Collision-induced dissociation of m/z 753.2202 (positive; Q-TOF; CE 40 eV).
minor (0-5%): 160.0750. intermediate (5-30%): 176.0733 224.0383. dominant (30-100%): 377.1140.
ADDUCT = [2M+H]+
NEUTRAL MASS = 376.1068
FORMULA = C16H19F3N2O3S
SMILES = O=C1CCCc2cc(S(=O)(=O)N3CCC(C(F)(F)F)CC3)ccc2N1
